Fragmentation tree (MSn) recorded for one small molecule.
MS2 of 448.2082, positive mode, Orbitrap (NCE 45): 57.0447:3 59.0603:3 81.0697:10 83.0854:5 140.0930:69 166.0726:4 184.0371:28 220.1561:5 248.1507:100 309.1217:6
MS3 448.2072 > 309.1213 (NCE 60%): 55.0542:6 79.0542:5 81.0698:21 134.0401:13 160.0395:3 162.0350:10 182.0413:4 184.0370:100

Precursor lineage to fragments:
C21H25F3N7O+ -(C5H9N5)-> C16H16F3N2O+
adduct: [M+H]+
formula: C21H24F3N7O
smiles: CNc1nc(C)nc(NC2CCCC(C(=O)NCc3ccc(C#N)cc3C(F)(F)F)C2)n1
